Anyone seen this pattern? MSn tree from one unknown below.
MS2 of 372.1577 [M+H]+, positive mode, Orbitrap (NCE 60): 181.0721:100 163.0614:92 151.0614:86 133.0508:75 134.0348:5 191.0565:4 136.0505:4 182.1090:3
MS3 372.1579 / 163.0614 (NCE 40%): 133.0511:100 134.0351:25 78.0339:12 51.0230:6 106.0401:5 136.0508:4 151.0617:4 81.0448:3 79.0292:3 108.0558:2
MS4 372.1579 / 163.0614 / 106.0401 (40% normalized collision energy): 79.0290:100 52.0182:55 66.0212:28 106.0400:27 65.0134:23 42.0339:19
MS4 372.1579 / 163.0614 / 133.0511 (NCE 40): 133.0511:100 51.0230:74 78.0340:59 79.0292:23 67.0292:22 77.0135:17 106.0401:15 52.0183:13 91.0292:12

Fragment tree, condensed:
C17H19FN7O2+, minus C10H12FN3O gives C7H7N4O+, minus C2H3NO gives C5H4N3+
C17H19FN7O2+, minus C10H12FN3O gives C7H7N4O+, minus CH2O gives C6H5N4+
Q: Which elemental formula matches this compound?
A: C17H18FN7O2
Q: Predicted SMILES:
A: Cn1ncc2c(=O)n(CC(=O)N3CCN(c4cncc(F)c4)CC3)cnc21
